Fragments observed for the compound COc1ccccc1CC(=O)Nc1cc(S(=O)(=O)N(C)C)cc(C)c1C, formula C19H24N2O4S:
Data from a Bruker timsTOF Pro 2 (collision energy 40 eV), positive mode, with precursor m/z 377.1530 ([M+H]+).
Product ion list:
HIGH [> 30 %]: [91.0545 [C7H7+], 121.0653 [C8H9O+], 134.0969 [C9H12N+], 225.1154]
MID [5–30 %]: [120.0812 [C8H10N+], 208.1120 [C15H14N+], 210.0915, 240.1385 [C16H18NO+]]
Ion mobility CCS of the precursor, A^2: 193.7
